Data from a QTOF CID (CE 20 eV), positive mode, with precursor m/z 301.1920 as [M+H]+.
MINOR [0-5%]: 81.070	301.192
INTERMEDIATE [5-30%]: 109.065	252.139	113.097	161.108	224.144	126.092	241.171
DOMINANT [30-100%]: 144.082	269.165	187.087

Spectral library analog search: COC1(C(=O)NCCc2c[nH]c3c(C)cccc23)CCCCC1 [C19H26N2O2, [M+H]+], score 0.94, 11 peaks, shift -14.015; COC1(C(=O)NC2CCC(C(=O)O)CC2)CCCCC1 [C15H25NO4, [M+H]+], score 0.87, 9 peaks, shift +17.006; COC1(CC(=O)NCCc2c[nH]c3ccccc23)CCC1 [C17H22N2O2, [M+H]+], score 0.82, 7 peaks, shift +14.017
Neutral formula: C18H24N2O2
Compound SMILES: COC1(C(=O)NCCc2c[nH]c3ccccc23)CCCCC1
Molecule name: N-[2-(1H-indol-3-yl)ethyl]-1-methoxycyclohexane-1-carboxamide
